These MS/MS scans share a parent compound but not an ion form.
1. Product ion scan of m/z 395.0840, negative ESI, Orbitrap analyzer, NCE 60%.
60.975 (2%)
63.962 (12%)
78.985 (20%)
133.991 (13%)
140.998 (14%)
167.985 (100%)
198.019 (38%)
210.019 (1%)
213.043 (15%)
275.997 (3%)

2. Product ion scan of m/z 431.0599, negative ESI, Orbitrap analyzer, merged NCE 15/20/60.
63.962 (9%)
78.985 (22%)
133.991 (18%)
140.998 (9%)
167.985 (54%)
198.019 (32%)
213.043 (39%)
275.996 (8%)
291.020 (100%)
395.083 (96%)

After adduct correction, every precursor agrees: 396.0913 from 395.0840 as [M-H]-; 396.0905 from 431.0599 as [M+Cl]-.
Deduce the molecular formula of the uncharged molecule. C18H21ClN2O4S
Main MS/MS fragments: from the [M+Cl]- precursor, 395.083 C18H20ClN2O4S-, 213.043 C9H10ClN2O2-, 167.985 C7H3ClNO2-, 133.991 C3H4NO3S-, 78.985 CH3O2S-
Connectivity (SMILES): COc1ccc(NC(=O)CN(CCc2ccccc2)S(C)(=O)=O)cc1Cl
